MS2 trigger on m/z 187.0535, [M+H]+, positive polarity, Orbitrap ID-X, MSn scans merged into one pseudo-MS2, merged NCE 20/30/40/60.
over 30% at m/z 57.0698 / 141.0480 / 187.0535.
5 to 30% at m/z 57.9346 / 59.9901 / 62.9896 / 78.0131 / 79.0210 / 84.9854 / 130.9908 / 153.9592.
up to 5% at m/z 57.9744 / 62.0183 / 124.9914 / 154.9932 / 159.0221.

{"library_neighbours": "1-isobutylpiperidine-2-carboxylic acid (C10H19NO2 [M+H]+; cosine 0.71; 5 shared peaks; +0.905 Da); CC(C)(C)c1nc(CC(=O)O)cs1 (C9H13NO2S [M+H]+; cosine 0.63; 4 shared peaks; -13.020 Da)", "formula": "C7H10N2O2S", "diagnostic_ions": "57.0698 = butyl cation", "smiles": "CC(C)(C)c1nnc(C(=O)O)s1"}
